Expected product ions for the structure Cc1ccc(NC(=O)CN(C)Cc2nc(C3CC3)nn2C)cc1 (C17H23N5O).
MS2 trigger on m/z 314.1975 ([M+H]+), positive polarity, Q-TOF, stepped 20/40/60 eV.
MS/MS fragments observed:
#1 120.0810 / 1.000
#2 179.1297 / 0.436
#3 191.1185 / 0.250
#4 136.0873 / 0.218
#5 314.1978 / 0.193
#6 91.0541 / 0.079
#7 207.1248 / 0.044
#8 93.0699 / 0.036
#9 95.0607 / 0.031
#10 96.0666 / 0.028
#11 124.0872 / 0.026
CCS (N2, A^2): 180.4
